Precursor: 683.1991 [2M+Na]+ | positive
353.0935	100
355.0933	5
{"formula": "C17H18N2O3S", "rdbe": "10", "instrument": "Bruker timsTOF Pro 2", "collision_energy": "20 eV", "ccs": "251.7"}
